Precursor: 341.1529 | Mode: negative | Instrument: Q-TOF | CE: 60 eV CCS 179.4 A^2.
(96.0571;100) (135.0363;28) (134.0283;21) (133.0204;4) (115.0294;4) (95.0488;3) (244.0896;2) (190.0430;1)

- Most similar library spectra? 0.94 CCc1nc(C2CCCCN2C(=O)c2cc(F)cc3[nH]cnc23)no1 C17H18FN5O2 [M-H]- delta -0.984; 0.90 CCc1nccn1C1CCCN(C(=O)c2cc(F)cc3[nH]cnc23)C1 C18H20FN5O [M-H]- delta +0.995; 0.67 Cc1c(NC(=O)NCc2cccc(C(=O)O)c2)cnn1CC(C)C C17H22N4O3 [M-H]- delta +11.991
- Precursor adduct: [M-H]-
- Neutral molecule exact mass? 342.1604
- Composition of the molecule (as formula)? C17H19FN6O
- Which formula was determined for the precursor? C17H18FN6O-
- How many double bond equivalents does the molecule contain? 11
- Inferred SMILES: Cc1nc(C)n(C2CCCN(C(=O)c3cc(F)cc4[nH]cnc34)C2)n1
- Name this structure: 4-[3-(3,5-dimethyl-1H-1,2,4-triazol-1-yl)piperidine-1-carbonyl]-6-fluoro-1H-1,3-benzodiazole
